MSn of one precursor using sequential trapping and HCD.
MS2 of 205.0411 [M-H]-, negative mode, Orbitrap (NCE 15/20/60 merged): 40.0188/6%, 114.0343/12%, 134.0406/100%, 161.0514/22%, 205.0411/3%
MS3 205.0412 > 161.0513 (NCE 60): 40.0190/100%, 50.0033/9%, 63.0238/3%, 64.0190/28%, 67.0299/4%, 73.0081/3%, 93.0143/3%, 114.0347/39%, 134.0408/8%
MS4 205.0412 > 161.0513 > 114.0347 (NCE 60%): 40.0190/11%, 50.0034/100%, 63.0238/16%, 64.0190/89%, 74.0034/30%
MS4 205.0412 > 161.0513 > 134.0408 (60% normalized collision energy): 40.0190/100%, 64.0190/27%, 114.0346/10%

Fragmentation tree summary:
C10H6FN2O2- -(CO2)-> C9H6FN2- -(CH2FN)-> C8H4N-
C10H6FN2O2- -(CO2)-> C9H6FN2- -(CHN)-> C8H5FN-
Formula	C10H7FN2O2
Smiles	O=C(O)c1cc(F)ccc1-n1cccn1
Name	5-FLUORO-2-(1H-PYRAZOL-1-YL)BENZOIC ACID
